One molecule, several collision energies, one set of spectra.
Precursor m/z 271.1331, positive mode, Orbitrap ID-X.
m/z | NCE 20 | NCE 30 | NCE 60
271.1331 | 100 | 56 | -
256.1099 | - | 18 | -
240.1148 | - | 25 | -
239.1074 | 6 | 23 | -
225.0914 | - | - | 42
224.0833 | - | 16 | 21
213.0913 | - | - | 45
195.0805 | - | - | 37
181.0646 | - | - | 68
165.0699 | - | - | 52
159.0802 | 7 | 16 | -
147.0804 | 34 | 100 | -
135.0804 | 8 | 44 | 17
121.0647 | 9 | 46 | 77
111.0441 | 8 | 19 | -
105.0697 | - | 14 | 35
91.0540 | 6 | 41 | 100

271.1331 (C17H19O3+) is most intense at low collision energy but is overtaken by 91.0540 (C7H7+) at high collision energy.
ADDUCT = [M+H]+
FRAGMENTS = 256.1099 C16H16O3+; 240.1148 C16H16O2+; 239.1074 C16H15O2+; 225.0914 C15H13O2+; 224.0833 C15H12O2+; 213.0913 C14H13O2+; 195.0805 C14H11O+; 147.0804 C10H11O+
FORMULA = C17H18O3
CLASS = Phenylpropanoids and polyketides / Stilbenes
SMILES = COc1ccc(C=Cc2cc(OC)cc(OC)c2)cc1
